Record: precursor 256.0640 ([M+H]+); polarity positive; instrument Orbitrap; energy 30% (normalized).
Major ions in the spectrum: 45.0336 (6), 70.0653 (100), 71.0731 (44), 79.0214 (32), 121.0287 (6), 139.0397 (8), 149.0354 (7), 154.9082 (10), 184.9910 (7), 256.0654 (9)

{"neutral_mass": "255.0565", "diagnostic_ions": "70.0653 = pyrrolinium (proline/pyrrolidine immonium)", "formula": "C11H13NO4S", "groups": "carboxylic acid, sulfonamide, benzene ring, pyrrolidine", "smiles": "N1(S(=O)(=O)c2cccc(C(=O)O)c2)CCCC1"}
